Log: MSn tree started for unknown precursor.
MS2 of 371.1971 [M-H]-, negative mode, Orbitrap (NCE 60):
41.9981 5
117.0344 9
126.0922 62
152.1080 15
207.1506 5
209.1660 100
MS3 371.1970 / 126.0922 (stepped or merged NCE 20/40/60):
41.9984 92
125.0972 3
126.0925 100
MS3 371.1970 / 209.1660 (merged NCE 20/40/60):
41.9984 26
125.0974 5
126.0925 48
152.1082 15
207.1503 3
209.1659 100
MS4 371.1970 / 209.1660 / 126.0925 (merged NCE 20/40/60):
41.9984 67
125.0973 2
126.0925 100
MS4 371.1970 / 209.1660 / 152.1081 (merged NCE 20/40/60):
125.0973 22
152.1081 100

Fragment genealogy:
C21H27N2O4-, minus C14H15NO3 gives C7H12NO-
C21H27N2O4-, minus C9H6O3 gives C12H21N2O-, minus C5H9N gives C7H12NO-
C21H27N2O4-, minus C9H6O3 gives C12H21N2O-, minus C3H7N gives C9H14NO-
{"formula": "C21H28N2O4", "smiles": "O=C(O)c1ccc(CC(=O)N2CCC(NC(=O)C3CCCCC3)CC2)cc1"}
